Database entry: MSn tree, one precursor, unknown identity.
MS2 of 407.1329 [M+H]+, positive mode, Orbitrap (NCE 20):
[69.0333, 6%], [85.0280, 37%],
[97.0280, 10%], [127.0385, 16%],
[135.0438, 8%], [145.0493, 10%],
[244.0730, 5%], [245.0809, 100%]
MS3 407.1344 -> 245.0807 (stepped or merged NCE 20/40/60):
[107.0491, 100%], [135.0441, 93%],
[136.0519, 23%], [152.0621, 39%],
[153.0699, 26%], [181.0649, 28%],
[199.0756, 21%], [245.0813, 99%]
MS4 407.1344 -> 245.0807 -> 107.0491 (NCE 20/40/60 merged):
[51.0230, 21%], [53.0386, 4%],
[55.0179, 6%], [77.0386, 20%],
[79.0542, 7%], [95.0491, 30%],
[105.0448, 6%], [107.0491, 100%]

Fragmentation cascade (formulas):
C20H23O9+ -(C6H10O5)-> C14H13O4+ -(C7H6O3)-> C7H7O+
State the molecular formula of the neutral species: C20H22O9. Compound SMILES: OCC1OC(Oc2cc(O)cc(C=Cc3ccc(O)c(O)c3)c2)C(O)C(O)C1O. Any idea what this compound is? Astringin. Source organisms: Picea glauca, Vitis vinifera, Picea abies, Picea sitchensis, among others.
